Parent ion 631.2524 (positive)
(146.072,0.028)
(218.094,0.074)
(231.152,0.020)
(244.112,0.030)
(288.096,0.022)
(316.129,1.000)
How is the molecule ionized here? [2M+H]+
Monoisotopic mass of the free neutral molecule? 315.1219
Top-ranked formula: C16H17N3O4
SMILES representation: O=C1OCCCN1c1ccc(-c2noc(C3CCCO3)n2)cc1
So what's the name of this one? 3-(4-{5-[(2S)-oxolan-2-yl]-1,2,4-oxadiazol-3-yl}phenyl)-1,3-oxazinan-2-one
MS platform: Bruker timsTOF Pro 2
Energy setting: 40 eV
CCS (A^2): 247.8
